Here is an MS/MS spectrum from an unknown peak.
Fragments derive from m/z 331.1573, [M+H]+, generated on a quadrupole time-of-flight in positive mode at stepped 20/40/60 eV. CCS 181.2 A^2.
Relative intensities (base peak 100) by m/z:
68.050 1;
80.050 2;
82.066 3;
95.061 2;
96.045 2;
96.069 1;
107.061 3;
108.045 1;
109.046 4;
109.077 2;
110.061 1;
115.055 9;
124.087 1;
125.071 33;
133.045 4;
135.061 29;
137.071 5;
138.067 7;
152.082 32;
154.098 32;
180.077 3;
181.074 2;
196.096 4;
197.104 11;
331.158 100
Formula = C17H19FN4O2
Groups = phenol; urea; benzene ring; pyrazole; aryl fluoride
Smiles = Cn1nc(O)c2c1CN(C(=O)NC1CCc3c(F)cccc31)CC2
